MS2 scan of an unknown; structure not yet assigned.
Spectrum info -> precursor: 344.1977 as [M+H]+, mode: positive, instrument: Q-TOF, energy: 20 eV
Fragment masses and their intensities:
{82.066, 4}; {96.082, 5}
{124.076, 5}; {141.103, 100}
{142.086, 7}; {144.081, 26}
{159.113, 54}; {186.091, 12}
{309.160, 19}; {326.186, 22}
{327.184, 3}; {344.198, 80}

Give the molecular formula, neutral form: C19H25N3O3
Inferred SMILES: Cc1cccc2c(CCC(=O)N3CCCC(O)(CC(N)=O)C3)c[nH]c12
